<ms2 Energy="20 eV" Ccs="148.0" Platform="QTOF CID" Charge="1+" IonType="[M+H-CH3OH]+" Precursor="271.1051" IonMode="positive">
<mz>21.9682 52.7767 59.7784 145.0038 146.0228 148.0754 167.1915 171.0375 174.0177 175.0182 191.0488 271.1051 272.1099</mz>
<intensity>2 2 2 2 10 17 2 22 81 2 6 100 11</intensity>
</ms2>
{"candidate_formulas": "C14H17F3N2O2 (-0.6 ppm), C8H19FN4O7 (+0.9 ppm), C13H25Cl2FO2 (+8.2 ppm); 38 CHNOPSFCl formulas within 10 ppm", "formula": "C14H17F3N2O2", "fragments": "174.0177 C7H3F3NO+; 171.0375 C7H5F2N2O+; 146.0228 C6H3F3N+", "rdbe": "6", "smiles": "COC1CCCC(NC(=O)c2cccnc2C(F)(F)F)C1", "name": "N-(3-methoxycyclohexyl)-2-(trifluoromethyl)pyridine-3-carboxamide"}
